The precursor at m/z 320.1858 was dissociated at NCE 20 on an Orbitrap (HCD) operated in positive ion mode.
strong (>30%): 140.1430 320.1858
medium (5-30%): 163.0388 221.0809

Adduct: [M+H]+
Fragments: 221.0809 C12H13O4+; 163.0388 C9H7O3+; 140.1430 C9H18N+
Formula: C18H25NO4
Groups: ester, tertiary amine, benzene ring, piperidine
Name: 1-(4-methylpiperidin-1-yl)propan-2-yl 2,3-dihydro-1,4-benzodioxine-6-carboxylate
Smiles: CC1CCN(CC(C)OC(=O)c2ccc3c(c2)OCCO3)CC1
